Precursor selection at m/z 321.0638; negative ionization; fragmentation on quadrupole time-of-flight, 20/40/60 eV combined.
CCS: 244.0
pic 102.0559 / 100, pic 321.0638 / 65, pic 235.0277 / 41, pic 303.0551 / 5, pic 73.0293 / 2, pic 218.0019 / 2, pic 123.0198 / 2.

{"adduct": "[M-H]-", "candidate_formulas": "C15H15ClN2O4 (-3.0 ppm), C8H11F5N4O4 (+3.2 ppm), C10H12F2N4O6 (-4.4 ppm); 81 CHNOPSFCl formulas within 10 ppm", "formula": "C15H15ClN2O4", "precursor_ion": "C15H14ClN2O4-", "fragments": "303.0551 C15H12ClN2O3-; 235.0277 C11H8ClN2O2-; 102.0559 C4H8NO2-", "neutral_losses": "H2O (water) to 303.0551", "smiles": "CC(CNC(=O)Cc1coc(-c2ccc(Cl)cc2)n1)C(=O)O", "name": "3-{2-[2-(4-chlorophenyl)-1,3-oxazol-4-yl]acetamido}-2-methylpropanoic acid"}
